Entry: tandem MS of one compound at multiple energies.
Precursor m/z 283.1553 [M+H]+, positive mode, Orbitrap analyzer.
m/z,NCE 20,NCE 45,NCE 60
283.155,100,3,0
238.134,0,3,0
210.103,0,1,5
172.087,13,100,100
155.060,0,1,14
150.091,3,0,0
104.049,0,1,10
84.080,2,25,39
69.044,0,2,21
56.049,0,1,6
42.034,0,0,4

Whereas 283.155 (C16H19N4O+) is the most intense fragment under gentle conditions, 172.087 (C10H10N3+) prevails under harsh ones.
fragments	172.087 C10H10N3+, 155.060 C10H7N2+, 84.080 C5H10N+, 69.044 C3H5N2+
formula	C16H18N4O
smiles	O=C1NCCCCC1Nc1ccnc(-c2ccccc2)n1
